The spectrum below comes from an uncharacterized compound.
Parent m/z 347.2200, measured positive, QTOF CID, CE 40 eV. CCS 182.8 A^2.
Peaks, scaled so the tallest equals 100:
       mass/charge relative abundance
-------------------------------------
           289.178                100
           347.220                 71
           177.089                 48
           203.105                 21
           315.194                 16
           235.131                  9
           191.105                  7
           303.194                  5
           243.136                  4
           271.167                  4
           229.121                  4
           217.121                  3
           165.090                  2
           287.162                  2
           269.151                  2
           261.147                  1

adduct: [M+H]+
formula: C17H26N6O2
smiles: COCCn1c(-c2ccnn2C)nnc1N1CCC2(CCCOC2)C1
name: 2-[4-(2-methoxyethyl)-5-(1-methyl-1H-pyrazol-5-yl)-4H-1,2,4-triazol-3-yl]-7-oxa-2-azaspiro[4.5]decane
